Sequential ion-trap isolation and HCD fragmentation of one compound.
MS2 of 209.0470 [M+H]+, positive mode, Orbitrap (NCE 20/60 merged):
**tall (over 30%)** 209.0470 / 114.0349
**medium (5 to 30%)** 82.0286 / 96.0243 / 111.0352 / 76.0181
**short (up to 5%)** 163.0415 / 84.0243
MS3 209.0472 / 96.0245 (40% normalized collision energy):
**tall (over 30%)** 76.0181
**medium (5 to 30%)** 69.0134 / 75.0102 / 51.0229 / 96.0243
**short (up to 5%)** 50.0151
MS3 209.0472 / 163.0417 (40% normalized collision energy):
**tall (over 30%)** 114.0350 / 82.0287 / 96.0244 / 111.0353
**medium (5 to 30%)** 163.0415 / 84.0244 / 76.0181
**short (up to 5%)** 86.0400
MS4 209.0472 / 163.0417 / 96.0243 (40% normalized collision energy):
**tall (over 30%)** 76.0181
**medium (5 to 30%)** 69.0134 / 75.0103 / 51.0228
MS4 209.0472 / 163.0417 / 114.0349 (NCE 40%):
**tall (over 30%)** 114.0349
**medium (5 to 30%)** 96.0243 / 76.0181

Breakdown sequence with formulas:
C8H6FN4O2+, minus C3H3N3O2 gives C5H3FN+
C8H6FN4O2+, minus CH2O2 gives C7H4FN4+, minus C2HN3 gives C5H3FN+
FORMULA: C8H5FN4O2
SMILES: O=C(O)c1ncn(-c2ncccc2F)n1
